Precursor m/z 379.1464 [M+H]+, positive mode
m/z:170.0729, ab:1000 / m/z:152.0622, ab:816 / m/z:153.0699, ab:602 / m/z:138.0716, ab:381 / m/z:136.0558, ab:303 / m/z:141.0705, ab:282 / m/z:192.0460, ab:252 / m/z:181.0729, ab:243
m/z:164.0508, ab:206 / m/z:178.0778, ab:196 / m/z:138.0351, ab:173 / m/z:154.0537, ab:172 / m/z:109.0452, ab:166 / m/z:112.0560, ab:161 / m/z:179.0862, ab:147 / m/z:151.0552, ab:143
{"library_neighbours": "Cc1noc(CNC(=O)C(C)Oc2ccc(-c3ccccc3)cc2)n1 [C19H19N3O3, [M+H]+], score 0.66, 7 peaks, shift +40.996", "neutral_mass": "378.1380", "candidate_formulas": "C11H24F2N4O6S (+1.7 ppm), C14H18N8O5 (-2.4 ppm), C22H19FN2O3 (+3.0 ppm), C17H28ClO5P (+7.5 ppm); 122 CHNOPSFCl formulas within 10 ppm", "formula": "C22H19FN2O3", "fragments": "170.0729 C12H10O+, 153.0699 C12H9+, 152.0622 C12H8+", "diagnostic_ions": "109.0452 = fluorobenzyl", "smiles": "CC(Oc1ccc(-c2ccccc2)cc1)C(=O)Nc1ccc(F)c(C(N)=O)c1", "instrument": "Bruker timsTOF Pro 2", "collision_energy": "60 eV", "ccs": "200.4"}
